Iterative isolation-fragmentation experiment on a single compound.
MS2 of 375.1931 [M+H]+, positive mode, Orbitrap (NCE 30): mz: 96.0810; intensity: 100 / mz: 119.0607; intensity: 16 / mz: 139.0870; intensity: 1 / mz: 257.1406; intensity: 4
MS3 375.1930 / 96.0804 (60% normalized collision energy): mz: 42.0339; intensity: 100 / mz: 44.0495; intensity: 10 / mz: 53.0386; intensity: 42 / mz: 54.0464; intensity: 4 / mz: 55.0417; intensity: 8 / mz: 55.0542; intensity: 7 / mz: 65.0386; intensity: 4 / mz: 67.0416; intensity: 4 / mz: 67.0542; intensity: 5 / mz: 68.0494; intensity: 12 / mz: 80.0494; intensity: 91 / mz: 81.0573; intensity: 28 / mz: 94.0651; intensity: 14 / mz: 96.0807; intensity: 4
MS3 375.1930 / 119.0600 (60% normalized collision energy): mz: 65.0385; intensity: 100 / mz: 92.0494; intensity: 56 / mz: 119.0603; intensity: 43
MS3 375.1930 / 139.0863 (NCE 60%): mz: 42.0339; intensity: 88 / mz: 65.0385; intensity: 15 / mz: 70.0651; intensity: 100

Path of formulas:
C21H23N6O+, minus C15H13N5O gives C6H10N+
C21H23N6O+, minus C14H16N4O gives C7H7N2+
C21H23N6O+, minus C14H12N4 gives C7H11N2O+
Formula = C21H22N6O
Class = Benzene and substituted derivatives / N-phenylureas
Smiles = CN1CCC(NC(=O)Nc2ccc(C#N)cc2)CC1c1nc2ccccc2[nH]1
Name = Glasdegib
